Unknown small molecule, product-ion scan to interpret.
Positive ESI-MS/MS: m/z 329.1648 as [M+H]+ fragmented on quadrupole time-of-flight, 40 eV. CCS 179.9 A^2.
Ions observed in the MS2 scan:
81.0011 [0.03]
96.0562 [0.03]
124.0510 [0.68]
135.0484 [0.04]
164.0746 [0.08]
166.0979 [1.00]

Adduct [M+H]+ -> M = 329.1648 - 1.0073 = 328.1575 Da
Tolerance 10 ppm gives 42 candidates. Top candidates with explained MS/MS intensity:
C14H22ClFN6 -1.0 ppm, 100%
C12H18F2N8O +1.1 ppm, 100%
C14H24N4O3S +1.9 ppm, 100%
C15H17FN8 +4.6 ppm, 100%
Explained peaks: C14H24N4O3S ties C15H17FN8. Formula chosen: C14H24N4O3S (+1.9 ppm, RDBE 5).
Major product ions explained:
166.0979 C8H12N3O+, loss of C6H13NO2S
164.0746 C6H14NO2S+, loss of C8H11N3O
135.0484 C5H11O2S+, loss of C9H14N4O
124.0510 C5H6N3O+, loss of C9H19NO2S
Structural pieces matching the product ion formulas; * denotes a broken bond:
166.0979 *C(=O)Nc1cn(C)nc1C(C)C
164.0746 *N1CCS(=O)(=O)CC(C)C1
124.0510 *C(=O)Nc1cn(C)nc1*
Answer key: 6-methyl-N-[1-methyl-3-(propan-2-yl)-1H-pyrazol-4-yl]-1,1-dioxo-1lambda6,4-thiazepane-4-carboxamide (C14H24N4O3S); SMILES CC1CN(C(=O)Nc2cn(C)nc2C(C)C)CCS(=O)(=O)C1
